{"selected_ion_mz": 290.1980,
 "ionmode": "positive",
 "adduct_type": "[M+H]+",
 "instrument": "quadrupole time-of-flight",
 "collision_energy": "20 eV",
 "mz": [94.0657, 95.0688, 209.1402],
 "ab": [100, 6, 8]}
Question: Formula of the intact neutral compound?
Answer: C15H23N5O
Question: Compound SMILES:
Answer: Cn1cccc1CN1CCCC(O)(Cc2nncn2C)C1
